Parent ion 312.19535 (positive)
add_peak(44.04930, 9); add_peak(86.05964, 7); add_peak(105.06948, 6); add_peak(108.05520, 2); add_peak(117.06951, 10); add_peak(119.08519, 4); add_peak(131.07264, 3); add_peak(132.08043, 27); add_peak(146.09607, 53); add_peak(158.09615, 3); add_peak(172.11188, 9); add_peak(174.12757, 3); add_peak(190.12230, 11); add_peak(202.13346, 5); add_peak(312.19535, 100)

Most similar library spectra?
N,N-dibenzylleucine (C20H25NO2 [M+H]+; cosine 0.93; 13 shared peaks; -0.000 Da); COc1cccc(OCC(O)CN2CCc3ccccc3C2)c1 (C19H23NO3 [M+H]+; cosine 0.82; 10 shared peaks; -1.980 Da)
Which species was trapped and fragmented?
[M+H]+
What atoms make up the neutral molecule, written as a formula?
C20H25NO2
Rings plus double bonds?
9
In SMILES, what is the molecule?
N1(CC(O)COc2c(C)cccc2C)CCc2ccccc2C1
Instrument:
Orbitrap ID-X
Which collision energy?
NCE 20/45/60 merged
